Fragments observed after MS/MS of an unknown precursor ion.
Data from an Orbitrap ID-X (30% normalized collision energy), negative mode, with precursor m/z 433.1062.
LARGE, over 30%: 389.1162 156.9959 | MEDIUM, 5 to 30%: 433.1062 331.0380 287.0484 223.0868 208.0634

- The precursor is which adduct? [M-H]-
- Which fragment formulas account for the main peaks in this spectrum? 389.1162 C19H21N2O5S-; 331.0380 C15H11N2O5S-; 287.0484 C14H11N2O3S-; 156.9959 C6H5O3S-
- Fragment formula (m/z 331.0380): C15H11N2O5S-
- Assigned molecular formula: C20H22N2O7S
- Class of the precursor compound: Benzoic acids and derivatives
- Detected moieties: carboxylic acid; ester; amide; aniline nitrogen; sulfonamide; benzene ring
- Assigned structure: CC(C)(C)C(=O)Oc1ccc(S(=O)(=O)Nc2ccccc2C(=O)NCC(=O)O)cc1
- Name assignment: Sivelestat
